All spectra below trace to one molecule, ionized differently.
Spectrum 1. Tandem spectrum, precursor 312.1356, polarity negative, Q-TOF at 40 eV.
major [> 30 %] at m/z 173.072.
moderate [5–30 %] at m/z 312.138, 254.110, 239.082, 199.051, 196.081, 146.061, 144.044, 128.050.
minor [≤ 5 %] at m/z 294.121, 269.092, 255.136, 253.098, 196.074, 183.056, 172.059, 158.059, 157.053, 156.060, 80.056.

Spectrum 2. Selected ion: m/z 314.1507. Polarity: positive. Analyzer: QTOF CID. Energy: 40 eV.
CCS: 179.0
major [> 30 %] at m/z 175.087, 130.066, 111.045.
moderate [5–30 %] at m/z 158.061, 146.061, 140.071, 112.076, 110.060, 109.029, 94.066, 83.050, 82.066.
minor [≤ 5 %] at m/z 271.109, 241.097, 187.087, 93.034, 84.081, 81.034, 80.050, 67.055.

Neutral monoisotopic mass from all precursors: 313.1429 from 312.1356 as [M-H]-; 313.1434 from 314.1507 as [M+H]+.
Formula	C17H19N3O3
Fragments	from the [M-H]- precursor, 239.082 C14H11N2O2-; 199.051 C11H7N2O2-; 173.072 C10H9N2O-; 146.061 C9H8NO-; 144.044 C9H6NO-
Smiles	O=C(NCc1cc(=O)[nH]c2ccccc12)C12CNCC1COC2
Name	rac-(3aR,6aR)-N-[(2-oxo-1,2-dihydroquinolin-4-yl)methyl]-hexahydro-1H-furo[3,4-c]pyrrole-3a-carboxamide
